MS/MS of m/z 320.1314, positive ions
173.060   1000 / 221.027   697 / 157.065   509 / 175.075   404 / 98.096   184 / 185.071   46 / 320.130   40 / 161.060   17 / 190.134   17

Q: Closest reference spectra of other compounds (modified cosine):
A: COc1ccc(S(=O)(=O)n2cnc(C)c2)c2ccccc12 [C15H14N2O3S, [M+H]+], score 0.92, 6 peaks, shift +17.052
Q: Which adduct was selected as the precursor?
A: [M+H]+
Q: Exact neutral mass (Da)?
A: 319.1242
Q: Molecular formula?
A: C17H21NO3S
Q: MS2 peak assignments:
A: 221.027 C11H9O3S+; 157.065 C11H9O+; 98.096 C6H12N+
Q: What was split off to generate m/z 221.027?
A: C6H13N
Q: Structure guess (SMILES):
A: O(C)c1ccc(S(=O)(=O)N2CCCC(C)C2)c2ccccc12
Q: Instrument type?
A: Orbitrap ID-X
Q: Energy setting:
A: NCE 30%
